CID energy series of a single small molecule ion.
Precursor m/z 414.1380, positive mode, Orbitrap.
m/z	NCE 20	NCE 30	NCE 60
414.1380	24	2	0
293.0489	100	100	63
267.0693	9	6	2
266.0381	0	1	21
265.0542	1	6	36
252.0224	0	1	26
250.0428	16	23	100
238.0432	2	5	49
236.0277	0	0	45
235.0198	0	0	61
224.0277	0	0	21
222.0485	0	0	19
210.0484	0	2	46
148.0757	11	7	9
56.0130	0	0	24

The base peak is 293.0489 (C14H11ClFN2O2+) when the collision energy is low and 250.0428 (C13H10ClFNO+) when it is high.
By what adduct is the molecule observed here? [M+H]+
Product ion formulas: 293.0489 C14H11ClFN2O2+, 265.0542 C13H11ClFN2O+, 250.0428 C13H10ClFNO+, 238.0432 C12H10ClFNO+, 236.0277 C12H8ClFNO+, 224.0277 C11H8ClFNO+, 222.0485 C12H10ClFN+, 210.0484 C11H10ClFN+
Deduce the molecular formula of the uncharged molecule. C22H21ClFN3O2
2D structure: Cc1ccc(C)c(NC(=O)N2CCc3c(c(=O)c4ccc(Cl)c(F)c4n3C)C2)c1
